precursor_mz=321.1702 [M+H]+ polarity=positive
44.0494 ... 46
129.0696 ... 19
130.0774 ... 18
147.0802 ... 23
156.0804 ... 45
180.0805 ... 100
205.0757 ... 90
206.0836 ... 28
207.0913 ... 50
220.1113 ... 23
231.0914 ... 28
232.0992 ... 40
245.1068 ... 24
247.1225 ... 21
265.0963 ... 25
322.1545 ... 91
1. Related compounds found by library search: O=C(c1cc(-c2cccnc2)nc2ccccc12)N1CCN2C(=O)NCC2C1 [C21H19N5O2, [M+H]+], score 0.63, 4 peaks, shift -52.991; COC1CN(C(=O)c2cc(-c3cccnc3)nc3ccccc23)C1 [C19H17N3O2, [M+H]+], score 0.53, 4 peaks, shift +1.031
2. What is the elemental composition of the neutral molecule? C19H20N4O
3. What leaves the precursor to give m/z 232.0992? C3H9N2O
4. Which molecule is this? Niraparib
5. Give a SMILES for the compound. C(N)(=O)c1cccc2cn(-c3ccc(C4CCCNC4)cc3)nc12
6. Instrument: Orbitrap ID-X
7. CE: NCE 60%
